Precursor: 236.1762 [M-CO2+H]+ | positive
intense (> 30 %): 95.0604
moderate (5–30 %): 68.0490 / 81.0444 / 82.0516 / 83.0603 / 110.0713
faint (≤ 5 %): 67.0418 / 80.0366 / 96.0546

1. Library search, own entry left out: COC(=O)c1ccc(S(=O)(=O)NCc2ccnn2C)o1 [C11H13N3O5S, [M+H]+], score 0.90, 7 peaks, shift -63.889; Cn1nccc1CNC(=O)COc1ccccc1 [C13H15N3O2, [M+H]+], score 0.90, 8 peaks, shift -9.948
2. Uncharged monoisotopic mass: 279.1583
3. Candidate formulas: C14H21N3O3 (+1.7 ppm), C8H22N7O2P (+5.3 ppm), C12H18FN7 (-7.2 ppm); 10 CHNOPSFCl formulas within 10 ppm
4. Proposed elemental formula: C14H21N3O3
5. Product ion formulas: 110.0713 C5H8N3+; 96.0546 C4H6N3+; 95.0604 C5H7N2+; 83.0603 C4H7N2+; 82.0516 C4H6N2+; 81.0444 C4H5N2+; 68.0490 C4H6N+
6. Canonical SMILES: Cn1nccc1C(NC(=O)C1CC1C(C)(C)C)C(=O)O
7. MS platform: Bruker timsTOF Pro 2
8. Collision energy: 60 eV
9. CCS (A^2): 163.6
